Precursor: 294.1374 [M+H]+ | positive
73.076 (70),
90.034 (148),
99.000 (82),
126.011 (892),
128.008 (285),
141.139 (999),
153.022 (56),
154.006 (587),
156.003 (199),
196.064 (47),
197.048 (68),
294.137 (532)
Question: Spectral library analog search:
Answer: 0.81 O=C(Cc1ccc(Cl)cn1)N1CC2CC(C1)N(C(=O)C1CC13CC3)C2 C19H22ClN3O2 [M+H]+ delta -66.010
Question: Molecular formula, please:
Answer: C15H20ClN3O
Question: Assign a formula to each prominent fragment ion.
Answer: 197.048 C9H10ClN2O+; 196.064 C9H11ClN3+; 154.006 C7H5ClNO+; 153.022 C7H6ClN2+; 141.139 C8H17N2+; 126.011 C6H5ClN+; 90.034 C6H4N+; 73.076 C3H9N2+
Question: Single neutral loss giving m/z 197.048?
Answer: C6H11N
Question: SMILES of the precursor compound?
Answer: O=C(Cc1ccc(Cl)cn1)N1CCNCCC12CCC2
Question: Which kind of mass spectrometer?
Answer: Bruker timsTOF Pro 2
Question: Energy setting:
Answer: 20/40/60 eV combined
Question: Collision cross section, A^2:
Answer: 165.1
